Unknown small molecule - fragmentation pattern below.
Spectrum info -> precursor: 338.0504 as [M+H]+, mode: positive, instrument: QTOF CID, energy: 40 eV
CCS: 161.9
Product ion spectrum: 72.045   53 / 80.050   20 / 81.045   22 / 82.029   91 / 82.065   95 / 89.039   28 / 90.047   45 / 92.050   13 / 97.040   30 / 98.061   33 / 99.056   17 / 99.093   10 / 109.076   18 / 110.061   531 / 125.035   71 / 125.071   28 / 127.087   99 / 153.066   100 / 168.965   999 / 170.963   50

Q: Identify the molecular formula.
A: C14H16BrN3O2
Q: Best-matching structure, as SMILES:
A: CCc1cc(CNC(=O)NCc2cccc(Br)c2)on1
Q: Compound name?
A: 1-[(3-bromophenyl)methyl]-3-[(3-ethyl-1,2-oxazol-5-yl)methyl]urea
